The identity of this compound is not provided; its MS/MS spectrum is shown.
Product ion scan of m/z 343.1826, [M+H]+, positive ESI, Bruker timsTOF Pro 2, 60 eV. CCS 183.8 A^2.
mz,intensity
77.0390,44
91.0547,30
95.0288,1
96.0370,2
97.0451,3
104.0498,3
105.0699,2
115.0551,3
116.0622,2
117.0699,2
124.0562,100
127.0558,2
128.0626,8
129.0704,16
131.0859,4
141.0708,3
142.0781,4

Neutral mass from [M+H]+: 343.1826 - 1.0073 = 342.1753 Da.
Formula: C20H23FN2O2, +2.8 ppm, RDBE 10 (one of 45 candidates at 10 ppm).
Given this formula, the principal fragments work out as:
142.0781 C11H10+, loss of C9H14FN2O2
131.0859 C10H11+, loss of C10H13FN2O2
129.0704 C10H9+, loss of C10H15FN2O2
128.0626 C10H8+, loss of C10H16FN2O2
124.0562 C7H7FN+, loss of C13H17NO2
91.0547 C7H7+, loss of C13H17FN2O2
77.0390 C6H5+, loss of C14H19FN2O2; phenyl
Pieces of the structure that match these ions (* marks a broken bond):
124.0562 *CNc1ccccc1F
77.0390 *c1ccccc1
Confirmed: O=C(CNc1ccccc1F)NCC1(c2ccccc2)CCOCC1 (C20H23FN2O2).
